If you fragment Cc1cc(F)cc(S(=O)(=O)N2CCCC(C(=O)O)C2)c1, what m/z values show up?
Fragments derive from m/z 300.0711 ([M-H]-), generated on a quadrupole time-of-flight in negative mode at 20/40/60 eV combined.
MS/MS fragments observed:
{"moz": [89.040,109.046,124.057,173.008,188.019,256.082,300.071],
 "int": [2,15,6,32,10,100,12]}
CCS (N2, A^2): 161.6
